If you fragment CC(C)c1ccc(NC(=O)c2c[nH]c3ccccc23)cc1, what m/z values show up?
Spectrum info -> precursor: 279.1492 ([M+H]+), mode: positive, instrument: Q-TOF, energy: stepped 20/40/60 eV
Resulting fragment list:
medium [5 to 30%]: 118.0659 [C8H8N+],89.0391,136.1128 [C9H14N+],77.0389 [C6H5+] | large [over 30%]: 144.0453 [C9H6NO+],279.1496 [C18H19N2O+],94.0658 [C6H8N+],116.0504 [C8H6N+]
